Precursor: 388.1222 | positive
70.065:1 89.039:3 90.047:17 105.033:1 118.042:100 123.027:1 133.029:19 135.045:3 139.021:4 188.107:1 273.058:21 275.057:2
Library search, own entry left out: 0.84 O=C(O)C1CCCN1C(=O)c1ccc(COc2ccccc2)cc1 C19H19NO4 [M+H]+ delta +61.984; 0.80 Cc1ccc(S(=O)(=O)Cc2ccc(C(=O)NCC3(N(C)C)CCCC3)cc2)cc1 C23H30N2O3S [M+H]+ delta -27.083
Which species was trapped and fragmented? [M+H]+
Monoisotopic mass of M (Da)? 387.1140
Formulas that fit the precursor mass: C20H21NO5S (+2.3 ppm), C19H24Cl2FNO2 (-4.9 ppm), C13H23F6NOS2 (+6.2 ppm), C13H22FNO11 (-7.1 ppm), C10H23ClN7O5P (-9.7 ppm); 129 CHNOPSFCl formulas within 10 ppm
Which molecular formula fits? C20H21NO5S
Structural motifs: carboxylic acid, amide, sulfone, benzene ring, pyrrolidine
Deduced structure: Cc1ccc(S(=O)(=O)Cc2ccc(C(=O)N3CCCC3C(=O)O)cc2)cc1
What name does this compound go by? (2R)-1-{4-[(4-methylbenzenesulfonyl)methyl]benzoyl}pyrrolidine-2-carboxylic acid
Instrument: Bruker timsTOF Pro 2
Which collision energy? 40 eV
Collision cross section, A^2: 199.9
